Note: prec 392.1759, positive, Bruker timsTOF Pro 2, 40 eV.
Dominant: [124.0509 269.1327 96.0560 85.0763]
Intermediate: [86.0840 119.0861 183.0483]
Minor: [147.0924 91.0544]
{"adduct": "[M+H]+", "formula": "C18H25N5O3S", "smiles": "c1(S(=O)(=O)N2CCN(C(=O)CCc3nnc[nH]3)CC2)ccc(CCC)cc1", "name": "1-[4-(4-propylbenzenesulfonyl)piperazin-1-yl]-3-(4H-1,2,4-triazol-3-yl)propan-1-one"}
